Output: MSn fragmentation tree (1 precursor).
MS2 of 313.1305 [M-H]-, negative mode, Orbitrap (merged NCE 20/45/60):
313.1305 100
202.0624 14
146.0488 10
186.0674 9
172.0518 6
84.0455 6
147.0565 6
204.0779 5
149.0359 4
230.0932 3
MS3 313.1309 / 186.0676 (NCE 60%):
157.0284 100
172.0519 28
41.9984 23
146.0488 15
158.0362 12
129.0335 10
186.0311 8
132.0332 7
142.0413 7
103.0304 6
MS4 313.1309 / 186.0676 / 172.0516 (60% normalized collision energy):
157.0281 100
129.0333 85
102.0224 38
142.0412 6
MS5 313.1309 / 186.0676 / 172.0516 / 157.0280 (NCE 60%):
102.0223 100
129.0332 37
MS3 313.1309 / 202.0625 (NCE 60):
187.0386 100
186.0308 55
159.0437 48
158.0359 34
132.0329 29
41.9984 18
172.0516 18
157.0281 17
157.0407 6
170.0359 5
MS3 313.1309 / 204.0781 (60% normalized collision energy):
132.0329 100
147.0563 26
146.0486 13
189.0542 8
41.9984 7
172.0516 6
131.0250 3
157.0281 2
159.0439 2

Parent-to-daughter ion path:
C16H17N4O3-, minus C6H9NO2 gives C10H8N3O-, minus CH2 gives C9H6N3O-, minus CH3 gives C8H3N3O-
C16H17N4O3-, minus C6H9NO gives C10H8N3O2-
C16H17N4O3-, minus C6H7NO gives C10H10N3O2-
Suggest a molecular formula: C16H18N4O3. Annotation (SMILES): CCc1nocc1CN(C)C(=O)c1ccc2[nH]c(=O)n(C)c2c1.
